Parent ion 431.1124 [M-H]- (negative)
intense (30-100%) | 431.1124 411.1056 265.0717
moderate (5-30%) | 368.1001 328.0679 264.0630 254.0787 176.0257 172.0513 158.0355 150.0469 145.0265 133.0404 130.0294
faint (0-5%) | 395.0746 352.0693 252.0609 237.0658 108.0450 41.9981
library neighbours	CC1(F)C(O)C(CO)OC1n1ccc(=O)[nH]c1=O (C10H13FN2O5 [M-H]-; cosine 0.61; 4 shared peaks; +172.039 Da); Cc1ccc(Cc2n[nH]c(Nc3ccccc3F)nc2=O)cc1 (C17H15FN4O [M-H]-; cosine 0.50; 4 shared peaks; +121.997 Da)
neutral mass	432.1209
formula	C21H16F4N4O2
precursor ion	C21H15F4N4O2-
fragments	411.1056 C21H14F3N4O2-, 395.0746 C20H10F3N4O2-, 368.1001 C20H13F3N3O-, 158.0355 C8H4N3O-, 150.0469 C7H5FN3-, 145.0265 C7H4F3-, 133.0404 C7H5N2O-, 41.9981 CNO-
rdbe	14
class	Trifluoromethylbenzenes
smiles	O=C(Nc1cc2cn[nH]c2cc1F)C1=C(C)NC(=O)CC1c1ccc(C(F)(F)F)cc1
instrument	Orbitrap ID-X
collision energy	merged NCE 20/30/60
